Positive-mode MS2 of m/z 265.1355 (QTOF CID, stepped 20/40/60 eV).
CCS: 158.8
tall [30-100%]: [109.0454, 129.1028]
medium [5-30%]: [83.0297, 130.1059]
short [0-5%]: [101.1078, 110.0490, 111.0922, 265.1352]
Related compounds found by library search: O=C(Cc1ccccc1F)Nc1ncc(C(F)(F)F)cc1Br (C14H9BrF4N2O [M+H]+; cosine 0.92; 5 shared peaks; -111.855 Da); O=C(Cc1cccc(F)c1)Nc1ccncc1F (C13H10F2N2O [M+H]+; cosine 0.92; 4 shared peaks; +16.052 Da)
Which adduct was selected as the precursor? [M+H]+
Composition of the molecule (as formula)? C14H17FN2O2
Are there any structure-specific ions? 109.0454 = fluorobenzyl
Which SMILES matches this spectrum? CN1CCC(N(C)C(=O)Cc2cccc(F)c2)C1=O
